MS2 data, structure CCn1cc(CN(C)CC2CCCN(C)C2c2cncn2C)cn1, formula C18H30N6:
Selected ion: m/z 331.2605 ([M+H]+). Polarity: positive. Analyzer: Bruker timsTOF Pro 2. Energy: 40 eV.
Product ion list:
large [> 30 %]: 109.076 [C6H9N2+]
medium [5–30 %]: 81.045 [C4H5N2+] 83.061 [C4H7N2+] 110.097 [C7H12N+]
small [≤ 5 %]: 152.118 [C8H14N3+]
